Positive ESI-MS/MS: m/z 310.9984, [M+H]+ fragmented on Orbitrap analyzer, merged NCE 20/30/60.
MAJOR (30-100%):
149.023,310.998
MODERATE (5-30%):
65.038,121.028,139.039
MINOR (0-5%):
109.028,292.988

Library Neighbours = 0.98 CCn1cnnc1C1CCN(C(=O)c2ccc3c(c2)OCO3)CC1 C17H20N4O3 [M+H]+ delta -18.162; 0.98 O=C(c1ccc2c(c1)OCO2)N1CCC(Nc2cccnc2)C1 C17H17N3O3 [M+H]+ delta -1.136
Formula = C13H8Cl2N2O3
Smiles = O=C(Nc1ncc(Cl)cc1Cl)c1ccc2c(c1)OCO2
